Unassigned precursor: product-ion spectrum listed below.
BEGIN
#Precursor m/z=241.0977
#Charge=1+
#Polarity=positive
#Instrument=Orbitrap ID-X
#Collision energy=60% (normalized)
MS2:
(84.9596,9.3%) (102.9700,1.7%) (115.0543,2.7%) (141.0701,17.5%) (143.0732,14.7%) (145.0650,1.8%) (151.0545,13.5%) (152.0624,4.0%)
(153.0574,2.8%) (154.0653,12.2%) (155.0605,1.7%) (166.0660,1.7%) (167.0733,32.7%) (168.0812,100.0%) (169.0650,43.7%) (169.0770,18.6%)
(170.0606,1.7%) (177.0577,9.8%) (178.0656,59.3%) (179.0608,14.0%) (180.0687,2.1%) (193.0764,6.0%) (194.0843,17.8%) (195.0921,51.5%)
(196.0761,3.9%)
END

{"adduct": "[M+H]+", "neutral_mass": "240.0899", "formula": "C14H12N2O2", "rdbe": "10", "smiles": "Nc1ccc(C=Cc2cccc(C(=O)O)n2)cc1"}
